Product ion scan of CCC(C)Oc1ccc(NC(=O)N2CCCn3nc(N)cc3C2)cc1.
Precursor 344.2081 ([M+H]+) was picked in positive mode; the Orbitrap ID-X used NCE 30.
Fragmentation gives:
# Abundant
110.0712 [C5H8N3+],153.1135 [C7H13N4+]
# Less abundant
70.0649 [C4H8N+],98.0711 [C4H8N3+],124.0868 [C6H10N3+],136.0870 [C7H10N3+],179.0931 [C8H11N4O+],344.2094 [C18H26N5O2+]
# Low abundance
288.1456 [C14H18N5O2+]
